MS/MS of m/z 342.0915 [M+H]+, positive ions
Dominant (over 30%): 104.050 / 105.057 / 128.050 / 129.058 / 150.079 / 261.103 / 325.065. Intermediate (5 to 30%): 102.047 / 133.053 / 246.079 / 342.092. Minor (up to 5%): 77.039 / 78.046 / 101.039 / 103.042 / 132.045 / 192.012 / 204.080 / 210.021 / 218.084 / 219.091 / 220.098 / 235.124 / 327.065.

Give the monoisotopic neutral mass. 341.0834. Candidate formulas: C12H18F3N3OS2 (-0.3 ppm), C17H15N3O3S (+2.4 ppm), C12H21FNO5PS (-5.8 ppm); 86 CHNOPSFCl formulas within 10 ppm. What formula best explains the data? C17H15N3O3S. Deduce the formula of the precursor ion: C17H16N3O3S+. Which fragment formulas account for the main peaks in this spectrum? 150.079 C8H10N2O+, 129.058 C9H7N+, 105.057 C7H7N+. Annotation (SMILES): CN(c1ccccc1C(N)=O)S(=O)(=O)c1cccc2ncccc12. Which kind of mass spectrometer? Bruker timsTOF Pro 2. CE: 20/40/60 eV combined. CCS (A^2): 169.8.
